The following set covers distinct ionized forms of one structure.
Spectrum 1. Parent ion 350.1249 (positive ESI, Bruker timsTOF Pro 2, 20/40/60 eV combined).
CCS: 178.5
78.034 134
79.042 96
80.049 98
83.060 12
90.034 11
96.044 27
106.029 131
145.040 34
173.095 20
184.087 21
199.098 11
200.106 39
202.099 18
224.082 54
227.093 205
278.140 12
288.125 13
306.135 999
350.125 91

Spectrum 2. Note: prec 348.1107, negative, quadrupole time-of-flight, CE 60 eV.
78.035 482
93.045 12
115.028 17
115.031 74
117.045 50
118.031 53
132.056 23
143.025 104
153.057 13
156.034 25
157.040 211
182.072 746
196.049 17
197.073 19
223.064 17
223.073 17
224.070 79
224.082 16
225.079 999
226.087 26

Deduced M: 349.1176 from 350.1249 as [M+H]+, 349.1180 from 348.1107 as [M-H]-.
{"formula": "C18H15N5O3", "fragments": "from the [M+H]+ precursor, 306.135 C17H16N5O+, 227.093 C12H11N4O+, 106.029 C6H4NO+, 80.049 C5H6N+, 78.034 C5H4N+", "smiles": "O=C(Nc1cccc(-c2nc(C3CC3)n[nH]2)c1)c1ccnc(C(=O)O)c1"}
